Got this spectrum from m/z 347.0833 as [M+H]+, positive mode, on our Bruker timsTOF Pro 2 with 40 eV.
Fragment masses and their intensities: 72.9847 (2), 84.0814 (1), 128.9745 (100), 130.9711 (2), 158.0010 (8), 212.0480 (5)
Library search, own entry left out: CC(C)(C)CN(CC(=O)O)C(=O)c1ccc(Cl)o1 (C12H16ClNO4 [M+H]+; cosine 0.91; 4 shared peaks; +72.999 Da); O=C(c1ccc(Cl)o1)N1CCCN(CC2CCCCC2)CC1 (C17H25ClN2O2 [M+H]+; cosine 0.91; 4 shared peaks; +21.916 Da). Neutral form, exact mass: 346.0754. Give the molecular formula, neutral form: C14H19ClN2O4S. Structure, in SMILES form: O=C(c1ccc(Cl)o1)N1CCC(S(=O)(=O)N2CCCC2)CC1.
